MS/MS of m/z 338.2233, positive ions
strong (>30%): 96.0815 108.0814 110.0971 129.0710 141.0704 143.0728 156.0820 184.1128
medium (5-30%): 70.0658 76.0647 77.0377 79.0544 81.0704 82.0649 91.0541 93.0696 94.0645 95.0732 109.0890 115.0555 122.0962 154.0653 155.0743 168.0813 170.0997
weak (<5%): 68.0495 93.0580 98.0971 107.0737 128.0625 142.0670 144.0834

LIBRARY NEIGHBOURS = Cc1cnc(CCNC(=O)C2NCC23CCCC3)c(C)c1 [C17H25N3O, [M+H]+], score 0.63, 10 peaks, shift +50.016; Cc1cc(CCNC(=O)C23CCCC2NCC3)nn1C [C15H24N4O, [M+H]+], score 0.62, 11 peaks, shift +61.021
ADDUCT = [M+H]+
CANDIDATE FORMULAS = C21H27N3O (+1.8 ppm), C11H28FN9S (-3.6 ppm), C18H31N3OS (-8.2 ppm), C14H32N3O4P (+8.8 ppm); 17 CHNOPSFCl formulas within 10 ppm
FORMULA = C21H27N3O
RDBE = 10
SMILES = c1cccc2c(N(CC)C(=O)CN3CCC4(CCN4)CC3)cccc12
INSTRUMENT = Bruker timsTOF Pro 2
COLLISION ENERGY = 60 eV
CCS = 166.7
